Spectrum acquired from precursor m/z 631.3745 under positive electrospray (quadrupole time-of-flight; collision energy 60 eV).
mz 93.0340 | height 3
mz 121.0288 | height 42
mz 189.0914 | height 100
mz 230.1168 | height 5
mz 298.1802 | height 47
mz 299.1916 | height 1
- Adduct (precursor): [2M+H]+
- Anyone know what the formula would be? C19H25NO3
- Label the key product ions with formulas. 298.1802 C19H24NO2+, 230.1168 C14H16NO2+, 189.0914 C12H13O2+, 121.0288 C7H5O2+
- Which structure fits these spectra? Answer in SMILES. O=C(c1cccc(OC2CCCC2)c1)N1CCC(O)(C2CC2)C1
- Exam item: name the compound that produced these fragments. 1-[3-(cyclopentyloxy)benzoyl]-3-cyclopropylpyrrolidin-3-ol
